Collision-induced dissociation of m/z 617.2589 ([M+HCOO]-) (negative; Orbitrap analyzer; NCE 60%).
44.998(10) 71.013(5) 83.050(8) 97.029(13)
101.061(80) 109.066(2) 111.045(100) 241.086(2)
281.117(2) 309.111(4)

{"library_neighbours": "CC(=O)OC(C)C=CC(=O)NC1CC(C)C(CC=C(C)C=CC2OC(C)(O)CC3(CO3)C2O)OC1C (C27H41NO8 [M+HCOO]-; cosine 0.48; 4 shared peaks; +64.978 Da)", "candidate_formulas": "C31H40O10 (-2.5 ppm), C27H51Cl2O4PS (-2.8 ppm), C25H39ClF2N8OS (-3.0 ppm), C36H33FN4O2 (+3.4 ppm), C28H43ClF2N4S2 (+3.7 ppm); 232 CHNOPSFCl formulas within 5 ppm", "formula": "C31H40O10", "fragments": "309.111 C19H17O4-, 111.045 C6H7O2-, 101.061 C5H9O2-, 97.029 C5H5O2-, 83.050 C5H7O-, 71.013 C3H3O2-, 44.998 CHO2-", "rdbe": "12", "class": "Triterpenoids", "smiles": "CCC(C)C(=O)OC1CC(O)C23C4OCC5(C(O)CC2C1(C)C(O)O4)C3C(=O)CC1(C)C(c2ccoc2)CC2OC215"}
